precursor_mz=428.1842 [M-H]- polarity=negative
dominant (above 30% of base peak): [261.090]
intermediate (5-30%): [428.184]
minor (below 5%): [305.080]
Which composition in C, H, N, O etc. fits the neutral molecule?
C22H28ClN5O2
2D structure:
CC(=O)NC1CCCC(C(=O)Nc2cc(-c3cnn4c3CC(C)(C)C4)c(Cl)cn2)C1
Instrument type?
Orbitrap ID-X, MSn scans merged into one pseudo-MS2
CE:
NCE 20/30/40/60 merged
